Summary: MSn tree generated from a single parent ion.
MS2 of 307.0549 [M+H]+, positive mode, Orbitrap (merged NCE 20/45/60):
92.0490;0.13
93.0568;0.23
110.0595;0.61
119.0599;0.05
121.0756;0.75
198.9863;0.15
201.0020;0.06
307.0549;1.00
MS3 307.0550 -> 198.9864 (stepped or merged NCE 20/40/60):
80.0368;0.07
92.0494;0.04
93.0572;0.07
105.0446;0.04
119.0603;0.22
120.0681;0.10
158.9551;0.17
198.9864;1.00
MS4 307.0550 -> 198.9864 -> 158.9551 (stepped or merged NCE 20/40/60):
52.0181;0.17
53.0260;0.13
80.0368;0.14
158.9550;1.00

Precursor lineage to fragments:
C13H16BrN4+ -(C6H8N2)-> C7H8BrN2+ -(C3H4)-> C4H4BrN2+
formula	C13H15BrN4
smiles	Brc1cnn(CC2CN(Cc3ccccn3)C2)c1
